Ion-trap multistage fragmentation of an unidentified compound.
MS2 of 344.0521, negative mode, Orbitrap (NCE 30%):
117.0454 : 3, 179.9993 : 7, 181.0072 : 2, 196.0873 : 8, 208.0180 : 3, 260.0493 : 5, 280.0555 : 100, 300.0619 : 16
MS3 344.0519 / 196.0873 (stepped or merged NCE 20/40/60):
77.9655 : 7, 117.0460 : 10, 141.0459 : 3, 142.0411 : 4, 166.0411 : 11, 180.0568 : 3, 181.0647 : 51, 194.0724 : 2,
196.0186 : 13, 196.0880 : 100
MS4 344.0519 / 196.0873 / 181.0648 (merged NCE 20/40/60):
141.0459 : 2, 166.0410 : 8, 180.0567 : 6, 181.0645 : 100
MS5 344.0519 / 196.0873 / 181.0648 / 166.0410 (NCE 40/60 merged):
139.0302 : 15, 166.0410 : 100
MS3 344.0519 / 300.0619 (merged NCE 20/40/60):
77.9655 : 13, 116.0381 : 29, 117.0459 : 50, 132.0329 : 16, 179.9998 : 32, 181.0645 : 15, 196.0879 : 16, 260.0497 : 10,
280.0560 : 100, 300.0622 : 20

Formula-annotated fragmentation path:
C13H12F2N3O4S-, minus CO2 gives C12H12F2N3O2S-
Question: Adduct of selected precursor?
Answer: [M-H]-
Question: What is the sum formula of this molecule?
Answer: C13H13F2N3O4S
Question: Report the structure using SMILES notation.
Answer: O=C(O)C1CN(S(=O)(=O)c2c[nH]c3ncccc23)CCC1(F)F
